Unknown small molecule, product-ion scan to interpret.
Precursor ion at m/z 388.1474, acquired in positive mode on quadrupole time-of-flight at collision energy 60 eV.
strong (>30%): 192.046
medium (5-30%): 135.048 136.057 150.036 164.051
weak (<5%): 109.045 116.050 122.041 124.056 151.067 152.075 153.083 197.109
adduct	[M+H]+
neutral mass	387.1394
fragments	192.046 C10H7FNO2+, 153.083 C8H10FN2+, 109.045 C7H6F+
diagnostic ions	109.045 = fluorobenzyl
formula	C20H19F2N3O3
smiles	O=C1CCc2cc(C(=O)Nc3cc(F)cc(N4CCOCC4)c3)c(F)cc2N1
